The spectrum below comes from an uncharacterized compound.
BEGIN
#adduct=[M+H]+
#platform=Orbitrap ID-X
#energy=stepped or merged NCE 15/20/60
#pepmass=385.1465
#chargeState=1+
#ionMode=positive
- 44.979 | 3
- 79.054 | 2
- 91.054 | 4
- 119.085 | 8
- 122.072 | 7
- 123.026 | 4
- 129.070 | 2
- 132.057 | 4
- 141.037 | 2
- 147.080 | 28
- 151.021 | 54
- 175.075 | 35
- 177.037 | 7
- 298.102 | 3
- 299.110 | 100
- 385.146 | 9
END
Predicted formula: C22H24O4S
Identify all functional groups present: carboxylic acid; ketone; thioether; benzene ring
Suggested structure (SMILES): CSc1ccc(C(=O)C=Cc2cc(C)c(OC(C)(C)C(=O)O)c(C)c2)cc1
Compound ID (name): Elafibranor
